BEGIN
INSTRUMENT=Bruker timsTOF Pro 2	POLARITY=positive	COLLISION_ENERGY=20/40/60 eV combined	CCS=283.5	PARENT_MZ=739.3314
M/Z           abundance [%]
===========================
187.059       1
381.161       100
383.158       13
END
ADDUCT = [2M+Na]+
FORMULA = C20H26N2O2S
